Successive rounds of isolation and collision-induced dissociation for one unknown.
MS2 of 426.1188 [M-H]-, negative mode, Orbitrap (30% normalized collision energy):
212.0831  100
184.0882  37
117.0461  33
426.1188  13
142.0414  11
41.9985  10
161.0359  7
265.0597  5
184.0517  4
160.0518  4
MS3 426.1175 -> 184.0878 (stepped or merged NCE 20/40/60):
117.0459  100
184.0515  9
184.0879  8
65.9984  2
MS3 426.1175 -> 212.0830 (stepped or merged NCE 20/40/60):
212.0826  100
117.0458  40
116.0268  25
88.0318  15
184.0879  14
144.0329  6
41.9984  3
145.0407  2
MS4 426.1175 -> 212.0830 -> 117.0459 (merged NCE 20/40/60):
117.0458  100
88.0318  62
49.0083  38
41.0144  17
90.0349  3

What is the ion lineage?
C21H15F3N5O2- -(C10H5F3N2O2)-> C11H10N3-
C21H15F3N5O2- -(C9H5F3N2O)-> C12H10N3O- -(C5H5NO)-> C7H5N2-
formula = C21H16F3N5O2
smiles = O=C(c1n[nH]c2ccccc12)N1CCCC1c1nc(-c2cccc(C(F)(F)F)c2)no1
name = 3-(2-{3-[3-(TRIFLUOROMETHYL)PHENYL]-1,2,4-OXADIAZOL-5-YL}PYRROLIDINE-1-CARBONYL)-1H-INDAZOLE
